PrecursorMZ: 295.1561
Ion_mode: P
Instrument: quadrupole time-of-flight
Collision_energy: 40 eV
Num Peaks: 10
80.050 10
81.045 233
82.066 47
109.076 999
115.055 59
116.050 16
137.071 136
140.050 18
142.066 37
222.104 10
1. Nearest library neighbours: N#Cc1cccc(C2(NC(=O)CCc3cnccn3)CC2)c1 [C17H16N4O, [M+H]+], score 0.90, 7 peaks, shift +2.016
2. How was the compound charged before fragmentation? [M+H]+
3. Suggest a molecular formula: C17H18N4O
4. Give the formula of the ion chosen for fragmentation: C17H19N4O+
5. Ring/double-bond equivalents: 11
6. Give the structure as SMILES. CC(Cc1cnc[nH]1)C(=O)NC1(c2cccc(C#N)c2)CC1
